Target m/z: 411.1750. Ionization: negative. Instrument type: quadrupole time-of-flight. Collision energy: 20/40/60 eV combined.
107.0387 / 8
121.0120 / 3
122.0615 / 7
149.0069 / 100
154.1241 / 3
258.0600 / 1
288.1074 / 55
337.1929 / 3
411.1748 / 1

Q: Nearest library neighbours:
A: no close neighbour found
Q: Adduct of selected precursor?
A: [M-H]-
Q: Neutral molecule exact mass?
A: 412.1821
Q: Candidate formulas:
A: C23H28N2O3S (+0.5 ppm), C18H35Cl2N2O2P (+2.3 ppm), C11H26FN10O4P (-9.1 ppm), C17H34FN2O2PS2 (+9.6 ppm); 126 CHNOPSFCl formulas within 10 ppm
Q: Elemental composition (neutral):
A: C23H28N2O3S
Q: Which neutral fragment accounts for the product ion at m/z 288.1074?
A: C7H9NO
Q: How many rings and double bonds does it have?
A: 11
Q: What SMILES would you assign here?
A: O=C(Nc1cccc(OC)c1)c1ccccc1SCC(=O)NCC1CCCCC1
